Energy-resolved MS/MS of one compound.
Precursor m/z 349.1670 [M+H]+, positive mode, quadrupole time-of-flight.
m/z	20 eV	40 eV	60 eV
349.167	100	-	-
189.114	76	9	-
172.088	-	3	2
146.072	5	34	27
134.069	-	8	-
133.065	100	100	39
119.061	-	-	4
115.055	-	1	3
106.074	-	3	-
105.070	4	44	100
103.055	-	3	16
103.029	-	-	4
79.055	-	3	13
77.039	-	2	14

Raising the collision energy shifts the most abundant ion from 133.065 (C9H9O+) to 105.070 (C8H9+).
FORMULA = C20H20N4O2
SMILES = N#Cc1ccnc(N2CCN(C(=O)C3CCOc4ccccc43)CC2)c1
NAME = 2-[4-(3,4-dihydro-2H-1-benzopyran-4-carbonyl)piperazin-1-yl]pyridine-4-carbonitrile
